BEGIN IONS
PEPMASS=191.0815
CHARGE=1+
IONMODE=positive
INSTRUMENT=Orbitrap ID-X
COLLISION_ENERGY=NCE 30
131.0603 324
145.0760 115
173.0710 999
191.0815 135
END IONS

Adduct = [M+H]+
Formula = C10H10N2O2
Fragments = 173.0710 C10H9N2O+; 145.0760 C9H9N2+; 131.0603 C8H7N2+
Smiles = O=C(O)CCc1nc2ccccc2[nH]1
Name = Procodazole
